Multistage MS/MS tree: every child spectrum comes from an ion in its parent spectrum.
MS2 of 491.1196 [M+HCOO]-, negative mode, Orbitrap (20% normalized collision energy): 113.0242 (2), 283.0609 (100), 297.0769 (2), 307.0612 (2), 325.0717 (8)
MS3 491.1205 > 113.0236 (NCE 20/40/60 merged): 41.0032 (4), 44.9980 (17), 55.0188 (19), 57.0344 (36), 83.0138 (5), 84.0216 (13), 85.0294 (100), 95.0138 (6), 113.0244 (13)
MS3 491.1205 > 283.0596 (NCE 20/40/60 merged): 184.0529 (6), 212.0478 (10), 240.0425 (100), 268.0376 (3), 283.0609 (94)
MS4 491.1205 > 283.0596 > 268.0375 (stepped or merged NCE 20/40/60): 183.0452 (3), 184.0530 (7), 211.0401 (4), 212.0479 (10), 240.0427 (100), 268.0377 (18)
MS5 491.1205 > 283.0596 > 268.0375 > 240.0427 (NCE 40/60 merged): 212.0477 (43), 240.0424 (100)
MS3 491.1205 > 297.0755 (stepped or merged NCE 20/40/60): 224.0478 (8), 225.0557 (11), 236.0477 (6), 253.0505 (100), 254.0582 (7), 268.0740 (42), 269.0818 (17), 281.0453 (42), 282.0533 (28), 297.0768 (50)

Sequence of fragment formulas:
C23H23O12- -(C18H18O9)-> C5H5O3-
C23H23O12- -(C7H12O7)-> C16H11O5- -(CH3)-> C15H8O5- -(CO)-> C14H8O4-
C23H23O12- -(C6H10O7)-> C17H13O5-
So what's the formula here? C22H22O10. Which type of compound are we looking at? Anthracenes. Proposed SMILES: COc1cc(OC2OC(CO)C(O)C(O)C2O)c2c(c1)C(=O)c1cc(C)cc(O)c1C2=O. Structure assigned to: Rheochrysin. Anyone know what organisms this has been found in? Fallopia multiflora, Dermocybe canaria, Rheum webbianum, Rheum ribes and others.
